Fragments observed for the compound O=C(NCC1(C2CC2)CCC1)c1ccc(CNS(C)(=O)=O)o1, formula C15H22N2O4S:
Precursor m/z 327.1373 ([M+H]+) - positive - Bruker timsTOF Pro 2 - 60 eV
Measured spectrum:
77.038 5 C6H5+ / 79.055 3 C6H7+ / 94.029 51 C5H4NO+ / 95.013 21 C5H3O2+ / 96.045 3 C5H6NO+ / 107.086 4 C8H11+ / 122.024 100 C6H4NO2+ / 124.040 3 C6H6NO2+
Ion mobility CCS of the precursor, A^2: 175.0
